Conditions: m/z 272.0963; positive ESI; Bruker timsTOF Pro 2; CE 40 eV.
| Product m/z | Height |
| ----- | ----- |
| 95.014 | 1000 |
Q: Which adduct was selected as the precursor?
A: [M+H]+
Q: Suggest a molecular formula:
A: C12H17NO4S
Q: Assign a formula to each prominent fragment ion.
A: 95.014 C5H3O2+
Q: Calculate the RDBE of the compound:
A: 5
Q: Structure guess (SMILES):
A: CCCN(C(=O)c1ccoc1)C1CCS(=O)(=O)C1
